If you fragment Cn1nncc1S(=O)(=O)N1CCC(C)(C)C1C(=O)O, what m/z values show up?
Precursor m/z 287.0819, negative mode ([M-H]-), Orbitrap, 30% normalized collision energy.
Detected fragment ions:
54.035	22	C3H4N-
64.970	2	HO2S-
82.041	30	C3H4N3-
146.003	100	C3H4N3O2S-
287.082	4	C10H15N4O4S-
